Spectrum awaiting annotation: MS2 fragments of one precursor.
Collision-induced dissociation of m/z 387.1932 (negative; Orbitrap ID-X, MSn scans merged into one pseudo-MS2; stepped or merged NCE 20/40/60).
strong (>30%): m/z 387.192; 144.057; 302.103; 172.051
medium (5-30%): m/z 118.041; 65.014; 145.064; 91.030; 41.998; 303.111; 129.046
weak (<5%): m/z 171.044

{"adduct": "[M-H]-", "formula": "C22H24N6O", "smiles": "CC1CCCN1Cc1nc2ccc(NC(=O)c3ccc4c(cnn4C)c3)cc2[nH]1"}
